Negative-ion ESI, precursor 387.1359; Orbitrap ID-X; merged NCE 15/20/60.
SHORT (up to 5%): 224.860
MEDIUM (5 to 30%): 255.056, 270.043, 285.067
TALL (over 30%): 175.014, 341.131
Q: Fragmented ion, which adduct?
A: [M+HCOO]-
Q: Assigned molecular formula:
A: C19H19FN2O3
Q: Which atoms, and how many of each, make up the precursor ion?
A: C20H20FN2O5-
Q: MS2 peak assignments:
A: 341.131 C19H18FN2O3-
Q: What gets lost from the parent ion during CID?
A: CH2O2 (formic acid from the adduct) to 341.131
Q: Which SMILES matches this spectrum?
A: CN1C(=O)C(C)(C)COc2cc(NC(=O)c3cccc(F)c3)ccc21
